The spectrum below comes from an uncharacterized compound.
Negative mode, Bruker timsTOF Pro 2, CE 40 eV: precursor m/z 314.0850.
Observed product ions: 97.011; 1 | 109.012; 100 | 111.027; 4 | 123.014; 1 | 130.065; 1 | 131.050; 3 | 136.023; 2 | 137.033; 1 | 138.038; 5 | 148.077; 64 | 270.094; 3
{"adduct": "[M-H]-", "formula": "C17H17NO3S", "smiles": "O=C(O)c1ccc(CCC(=O)N2CCc3sccc3C2)cc1"}
